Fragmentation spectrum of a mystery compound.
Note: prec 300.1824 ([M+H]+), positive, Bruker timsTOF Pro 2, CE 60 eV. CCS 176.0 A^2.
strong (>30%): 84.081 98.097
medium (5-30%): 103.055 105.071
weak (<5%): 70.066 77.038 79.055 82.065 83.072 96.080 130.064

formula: C16H21N5O
smiles: Cc1ccccc1Cc1nnn(CC(=O)N2CCCCC2)n1
